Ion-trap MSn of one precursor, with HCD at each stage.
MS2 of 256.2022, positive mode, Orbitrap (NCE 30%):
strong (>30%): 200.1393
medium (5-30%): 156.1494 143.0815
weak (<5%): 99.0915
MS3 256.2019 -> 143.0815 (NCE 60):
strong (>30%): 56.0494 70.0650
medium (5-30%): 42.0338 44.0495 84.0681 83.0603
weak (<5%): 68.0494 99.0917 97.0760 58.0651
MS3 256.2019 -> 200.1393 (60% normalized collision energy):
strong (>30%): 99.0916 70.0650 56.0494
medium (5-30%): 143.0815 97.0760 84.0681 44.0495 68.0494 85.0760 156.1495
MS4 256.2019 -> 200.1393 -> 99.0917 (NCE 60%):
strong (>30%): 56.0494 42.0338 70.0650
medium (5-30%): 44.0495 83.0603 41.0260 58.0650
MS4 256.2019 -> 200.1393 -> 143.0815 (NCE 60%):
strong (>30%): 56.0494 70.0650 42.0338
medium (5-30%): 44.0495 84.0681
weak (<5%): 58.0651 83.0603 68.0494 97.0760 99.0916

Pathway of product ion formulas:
C13H26N3O2+ -(C7H15N)-> C6H11N2O2+
C13H26N3O2+ -(C4H8)-> C9H18N3O2+ -(C4H7NO2)-> C5H11N2+
C13H26N3O2+ -(C4H8)-> C9H18N3O2+ -(C3H7N)-> C6H11N2O2+
ADDUCT	[M+H]+
FORMULA	C13H25N3O2
SMILES	CC(C)(C)OC(=O)N1CCN(CC2CNC2)CC1
